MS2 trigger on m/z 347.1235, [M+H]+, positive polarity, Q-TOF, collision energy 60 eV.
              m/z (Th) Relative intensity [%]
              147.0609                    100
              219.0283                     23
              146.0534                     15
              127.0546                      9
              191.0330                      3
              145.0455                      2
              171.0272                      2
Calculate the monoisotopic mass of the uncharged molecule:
346.1151
Molecular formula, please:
C18H19FN2O2S
Fragmentation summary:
219.0283 C12H8FOS+; 191.0330 C11H8FS+
How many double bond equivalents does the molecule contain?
10
SMILES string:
c1(-c2ccc(F)cc2)sc(C(=O)N2CCC(C(N)=O)CC2)cc1C
